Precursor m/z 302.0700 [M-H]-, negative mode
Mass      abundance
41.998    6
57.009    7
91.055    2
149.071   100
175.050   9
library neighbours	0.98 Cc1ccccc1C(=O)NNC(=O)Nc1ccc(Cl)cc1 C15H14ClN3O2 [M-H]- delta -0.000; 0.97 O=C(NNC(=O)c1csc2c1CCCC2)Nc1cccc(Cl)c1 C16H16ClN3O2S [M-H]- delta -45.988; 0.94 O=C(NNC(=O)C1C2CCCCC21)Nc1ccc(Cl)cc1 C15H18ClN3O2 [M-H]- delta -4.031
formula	C15H14ClN3O2
fragments	57.009 CHN2O-, 41.998 CNO-
diagnostic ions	41.998 = cyanate
smiles	O=C(Cc1ccccc1)NNC(=O)Nc1cccc(Cl)c1
name	N-(3-chlorophenyl)-2-(phenylacetyl)hydrazinecarboxamide
instrument	Orbitrap ID-X
collision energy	NCE 30%
